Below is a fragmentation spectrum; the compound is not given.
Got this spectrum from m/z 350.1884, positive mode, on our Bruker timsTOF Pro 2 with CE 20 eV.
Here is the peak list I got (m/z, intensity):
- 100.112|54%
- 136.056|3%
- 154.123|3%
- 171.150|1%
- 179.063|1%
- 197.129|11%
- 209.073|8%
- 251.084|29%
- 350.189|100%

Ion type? [M+H]+. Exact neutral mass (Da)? 349.1802. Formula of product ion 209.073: C10H10FN2O2+. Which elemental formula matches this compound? C18H24FN3O3. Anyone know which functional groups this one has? amide; benzene ring; piperidine; aryl fluoride. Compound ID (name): N'-(3-fluoro-4-methylphenyl)-N-[3-(2-methylpiperidin-1-yl)-3-oxopropyl]ethanediamide. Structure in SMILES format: Cc1ccc(NC(=O)C(=O)NCCC(=O)N2CCCCC2C)cc1F.
